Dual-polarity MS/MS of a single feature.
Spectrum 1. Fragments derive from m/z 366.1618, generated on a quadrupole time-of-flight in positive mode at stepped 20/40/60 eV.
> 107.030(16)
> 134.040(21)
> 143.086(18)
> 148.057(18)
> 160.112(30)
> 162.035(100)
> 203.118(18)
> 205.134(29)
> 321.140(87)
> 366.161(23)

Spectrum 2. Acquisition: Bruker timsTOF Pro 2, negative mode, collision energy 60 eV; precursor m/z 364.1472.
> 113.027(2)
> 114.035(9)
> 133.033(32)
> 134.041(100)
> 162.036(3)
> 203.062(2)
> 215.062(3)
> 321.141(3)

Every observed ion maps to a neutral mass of 365.1545 from 366.1618 as [M+H]+, 365.1545 from 364.1472 as [M-H]-.
formula	C21H20FN3O2
fragments	from the [M+H]+ precursor, 321.140 C20H18FN2O+, 162.035 C9H5FNO+, 160.112 C11H14N+, 143.086 C11H11+, 134.040 C8H5FN+
smiles	C1CC(C(N)=O)(c2ccccc2)CCN1C(=O)c1cc2cc(F)ccc2[nH]1
